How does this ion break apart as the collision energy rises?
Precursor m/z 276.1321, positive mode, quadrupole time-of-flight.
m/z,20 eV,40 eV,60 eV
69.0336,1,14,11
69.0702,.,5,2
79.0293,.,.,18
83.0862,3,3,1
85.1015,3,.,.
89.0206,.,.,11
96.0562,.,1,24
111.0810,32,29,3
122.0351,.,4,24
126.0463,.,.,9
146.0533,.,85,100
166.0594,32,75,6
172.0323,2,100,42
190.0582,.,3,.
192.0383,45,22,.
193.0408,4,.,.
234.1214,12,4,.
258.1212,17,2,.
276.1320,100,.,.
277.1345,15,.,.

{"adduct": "[M+H]+", "formula": "C12H16F3N3O", "smiles": "Cc1c(C(F)(F)F)n[nH]c1NC(=O)CC(C)C1CC1"}
